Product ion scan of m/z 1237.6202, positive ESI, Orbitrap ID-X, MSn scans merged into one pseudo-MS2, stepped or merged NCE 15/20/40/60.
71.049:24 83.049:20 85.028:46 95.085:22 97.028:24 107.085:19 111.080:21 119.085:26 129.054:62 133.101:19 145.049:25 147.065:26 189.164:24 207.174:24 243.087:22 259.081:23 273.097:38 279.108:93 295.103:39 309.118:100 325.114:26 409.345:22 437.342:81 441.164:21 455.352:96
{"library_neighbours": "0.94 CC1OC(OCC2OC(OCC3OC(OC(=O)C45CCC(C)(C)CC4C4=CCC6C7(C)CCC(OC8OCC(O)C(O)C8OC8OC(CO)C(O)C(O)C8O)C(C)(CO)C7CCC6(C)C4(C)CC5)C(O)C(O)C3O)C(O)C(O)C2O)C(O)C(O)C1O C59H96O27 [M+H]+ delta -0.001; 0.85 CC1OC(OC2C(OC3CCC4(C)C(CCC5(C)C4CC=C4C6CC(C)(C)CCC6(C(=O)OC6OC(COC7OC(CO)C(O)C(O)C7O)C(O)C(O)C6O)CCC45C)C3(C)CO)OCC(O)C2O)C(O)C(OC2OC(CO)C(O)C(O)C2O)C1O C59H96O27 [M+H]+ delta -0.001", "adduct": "[M+H]+", "neutral_mass": "1236.6139", "formula": "C59H96O27", "class": "Terpene glycosides", "np_class": "Terpenoids / Triterpenoids / Oleanane triterpenoids", "smiles": "O1C(CO)C(O)C(O)C(O)C1OC1C(O)COC(OC2CCC3(C)C(CCC4(C)C3CC=C3C5CC(C)(C)CCC5(C(=O)OC5OC(COC6OC(CO)C(OC7OC(C)C(O)C(O)C7O)C(O)C6O)C(O)C(O)C5O)CCC34C)C2(C)CO)C1O", "name": "leiyemudanoside B", "reported_from": "Akebia trifoliata, Akebia quinata"}
